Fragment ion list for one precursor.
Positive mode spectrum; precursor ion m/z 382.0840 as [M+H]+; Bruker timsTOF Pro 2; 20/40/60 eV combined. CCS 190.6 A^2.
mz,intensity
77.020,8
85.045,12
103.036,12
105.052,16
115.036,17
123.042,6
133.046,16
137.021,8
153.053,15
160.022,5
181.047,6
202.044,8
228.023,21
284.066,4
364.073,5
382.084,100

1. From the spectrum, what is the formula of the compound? C17H14F3N3O2S
2. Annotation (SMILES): c1(-c2csc(NC(=O)C3(C(F)(F)F)CCOCC3)n2)ccc(C#N)cc1
